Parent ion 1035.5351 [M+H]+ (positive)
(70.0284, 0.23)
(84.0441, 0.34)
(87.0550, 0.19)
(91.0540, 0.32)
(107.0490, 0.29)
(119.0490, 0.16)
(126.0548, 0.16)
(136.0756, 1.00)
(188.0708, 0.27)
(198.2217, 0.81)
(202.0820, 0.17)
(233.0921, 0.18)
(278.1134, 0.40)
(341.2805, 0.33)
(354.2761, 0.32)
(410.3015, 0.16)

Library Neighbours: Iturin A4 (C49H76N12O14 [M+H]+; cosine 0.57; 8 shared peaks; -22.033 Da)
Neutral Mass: 1034.5284
Formula: C47H74N10O16
Diagnostic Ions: 136.0756 = tyrosine immonium, 107.0490 = hydroxybenzyl, 91.0540 = benzyl/tropylium
Np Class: Amino acids and Peptides > Oligopeptides > Cyclic peptides
Smiles: CC(C)CCCCCCCCCC1CC(=O)NC(CC(N)=O)C(=O)NC(Cc2ccc(O)cc2)C(=O)NC(CC(N)=O)C(=O)NC(CO)C(=O)NC(CCC(=O)O)C(=O)NC(CO)C(=O)NC(C(C)O)C(=O)N1
Name: Bacillomycin Lc 2
Main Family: Bacillaceae
Instrument: Orbitrap ID-X
Collision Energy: stepped or merged NCE 20/30/60
